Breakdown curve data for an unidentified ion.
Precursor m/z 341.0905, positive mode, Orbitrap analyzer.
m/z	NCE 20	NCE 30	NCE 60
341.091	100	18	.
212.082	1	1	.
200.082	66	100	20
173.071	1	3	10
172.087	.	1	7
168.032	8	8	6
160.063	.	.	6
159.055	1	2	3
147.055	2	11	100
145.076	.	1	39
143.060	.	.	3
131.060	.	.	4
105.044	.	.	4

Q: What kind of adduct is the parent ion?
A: [M+H]+
Q: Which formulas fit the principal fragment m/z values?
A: 200.082 C11H10N3O+
Q: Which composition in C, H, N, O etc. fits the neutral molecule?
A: C16H13ClN6O
Q: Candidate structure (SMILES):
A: O=c1ccc(-c2ccncc2)nn1C1CN(c2ncc(Cl)cn2)C1
